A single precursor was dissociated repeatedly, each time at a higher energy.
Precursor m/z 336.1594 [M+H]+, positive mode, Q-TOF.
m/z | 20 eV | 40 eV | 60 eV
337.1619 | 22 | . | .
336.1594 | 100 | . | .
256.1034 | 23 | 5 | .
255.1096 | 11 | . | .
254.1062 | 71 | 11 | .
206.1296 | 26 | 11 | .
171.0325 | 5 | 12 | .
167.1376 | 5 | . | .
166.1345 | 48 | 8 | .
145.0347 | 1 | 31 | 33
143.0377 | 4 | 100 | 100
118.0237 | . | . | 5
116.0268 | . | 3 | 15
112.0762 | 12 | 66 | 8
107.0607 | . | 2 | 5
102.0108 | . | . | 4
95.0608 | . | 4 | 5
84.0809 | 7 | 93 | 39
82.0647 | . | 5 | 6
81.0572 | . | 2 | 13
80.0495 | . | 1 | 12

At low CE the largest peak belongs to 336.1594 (C16H23ClN5O+); by high CE, 143.0377 (C6H8ClN2+) is largest.
formula	C16H22ClN5O
smiles	Cc1cnn(CC2CCCN2C(=O)Cn2nc(C)c(Cl)c2C)c1
